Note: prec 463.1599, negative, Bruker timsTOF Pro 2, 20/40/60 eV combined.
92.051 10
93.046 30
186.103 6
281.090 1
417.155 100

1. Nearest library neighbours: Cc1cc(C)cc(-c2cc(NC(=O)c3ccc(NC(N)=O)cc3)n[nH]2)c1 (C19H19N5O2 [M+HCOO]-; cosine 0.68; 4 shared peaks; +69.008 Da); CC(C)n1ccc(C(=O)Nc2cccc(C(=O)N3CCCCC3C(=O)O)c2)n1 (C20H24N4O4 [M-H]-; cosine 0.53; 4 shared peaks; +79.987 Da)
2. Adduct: [M+HCOO]-
3. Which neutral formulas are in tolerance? C21H21F3N4O2 (+0.1 ppm), C16H24F6N4S (-2.1 ppm), C12H27ClN6O8 (+9.1 ppm); 162 CHNOPSFCl formulas within 10 ppm
4. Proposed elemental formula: C21H21F3N4O2
5. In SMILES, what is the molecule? CC(C)c1c(C(=O)NCc2cccc(OCC(F)(F)F)c2)cnn1-c1ccccn1
